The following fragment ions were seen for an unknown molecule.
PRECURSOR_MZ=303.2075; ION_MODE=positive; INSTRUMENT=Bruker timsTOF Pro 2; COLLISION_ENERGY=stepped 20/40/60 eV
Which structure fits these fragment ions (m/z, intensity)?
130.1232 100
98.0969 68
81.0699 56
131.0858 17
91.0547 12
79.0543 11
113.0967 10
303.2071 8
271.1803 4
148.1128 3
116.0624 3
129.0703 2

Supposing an [M+H]+ ion, M works out to 303.2075 - 1.0073 = 302.2002 Da.
Searched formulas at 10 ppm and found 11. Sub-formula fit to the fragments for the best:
C15H27FN2O3 -1.1 ppm, 87%
C18H26N2O2 +2.6 ppm, 100%
C11H23FN8O +7.7 ppm, 93%
The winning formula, C18H26N2O2, shows a +2.6 ppm deviation and RDBE 7.
Key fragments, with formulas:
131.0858 C10H11+, loss of C8H16N2O2
130.1232 C7H16NO+, loss of C11H11NO
98.0969 C6H12N+, loss of C12H15NO2
91.0547 C7H7+, loss of C11H20N2O2; benzyl/tropylium
81.0699 C6H9+, loss of C12H18N2O2
Matched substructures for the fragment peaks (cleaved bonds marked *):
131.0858 *C1Cc2ccccc2C1C
130.1232 *NC1CCCCC1OC
98.0969 *NC1CCCCC1*
91.0547 *Cc1ccccc1*
Pretty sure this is COC1CCCCC1NC(=O)NC1Cc2ccccc2C1C - formula checks out as C18H26N2O2.
Positional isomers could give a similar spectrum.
